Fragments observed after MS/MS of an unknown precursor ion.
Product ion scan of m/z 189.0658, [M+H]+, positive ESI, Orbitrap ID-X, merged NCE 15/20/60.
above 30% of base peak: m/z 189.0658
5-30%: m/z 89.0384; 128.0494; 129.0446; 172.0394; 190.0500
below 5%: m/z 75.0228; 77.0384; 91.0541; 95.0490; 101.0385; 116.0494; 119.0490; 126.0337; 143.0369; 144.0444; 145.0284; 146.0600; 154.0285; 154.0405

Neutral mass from [M+H]+: 189.0658 - 1.0073 = 188.0585 Da.
My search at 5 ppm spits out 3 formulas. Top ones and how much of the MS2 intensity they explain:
C10H8N2O2 -0.3 ppm, 85%
C7H12ClF3 +3.0 ppm, 0%
C5H9ClN6 +4.3 ppm, 0%
Evidence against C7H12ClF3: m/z 172.0394 is matched only by C10H6NO2+ from C10H8N2O2.
We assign C10H8N2O2, which fits the MS/MS peaks best (-0.3 ppm; RDBE = 8).
How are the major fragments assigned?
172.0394 C10H6NO2+, loss of ammonia (H3N)
154.0285 C10H4NO+, loss of H5NO
128.0494 C9H6N+, loss of CH3NO2
Fragment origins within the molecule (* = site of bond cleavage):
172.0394 *c1nccc2cc(C(=O)O)ccc12
154.0285 *C(=O)c1ccc2c(*)nccc2c1
128.0494 *c1ccc2c(*)nccc2c1
Structure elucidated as Nc1nccc2cc(C(=O)O)ccc12; its formula is C10H8N2O2.
